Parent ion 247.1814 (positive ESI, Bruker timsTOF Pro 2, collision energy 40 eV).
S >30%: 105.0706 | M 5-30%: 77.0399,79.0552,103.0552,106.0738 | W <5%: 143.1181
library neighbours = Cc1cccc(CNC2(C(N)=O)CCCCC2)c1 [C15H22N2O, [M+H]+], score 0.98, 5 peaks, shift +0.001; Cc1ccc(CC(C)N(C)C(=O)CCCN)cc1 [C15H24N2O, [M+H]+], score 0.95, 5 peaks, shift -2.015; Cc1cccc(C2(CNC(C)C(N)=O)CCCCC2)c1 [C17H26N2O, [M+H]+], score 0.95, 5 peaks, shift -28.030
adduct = [M+H]+
neutral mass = 246.1732
formula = C15H22N2O
fragments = 105.0706 C8H9+, 103.0552 C8H7+, 79.0552 C6H7+
smiles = CNC(=O)N(CC1CCC1)C(C)c1ccccc1
